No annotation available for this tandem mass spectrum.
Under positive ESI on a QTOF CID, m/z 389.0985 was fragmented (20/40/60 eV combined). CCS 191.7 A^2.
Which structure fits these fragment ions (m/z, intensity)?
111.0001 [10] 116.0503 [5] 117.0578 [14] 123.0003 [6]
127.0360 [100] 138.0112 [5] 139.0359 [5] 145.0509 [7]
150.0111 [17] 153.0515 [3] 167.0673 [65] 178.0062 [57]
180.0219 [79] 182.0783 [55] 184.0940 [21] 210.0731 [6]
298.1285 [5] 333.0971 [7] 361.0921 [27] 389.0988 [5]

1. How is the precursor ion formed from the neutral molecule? [M+H]+
2. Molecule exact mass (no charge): 388.0902
3. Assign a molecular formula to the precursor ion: C19H16ClF2N4O+
4. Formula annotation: C19H15ClF2N4O
5. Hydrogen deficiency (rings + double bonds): 13
6. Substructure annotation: amide, benzene ring, pyrrolidine, aryl fluoride, aryl chloride
7. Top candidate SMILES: O=C(c1cn(-c2cccc(Cl)c2)nn1)N1CCC(c2c(F)cccc2F)C1
8. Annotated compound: 1-(3-chlorophenyl)-4-[3-(2,6-difluorophenyl)pyrrolidine-1-carbonyl]-1H-1,2,3-triazole
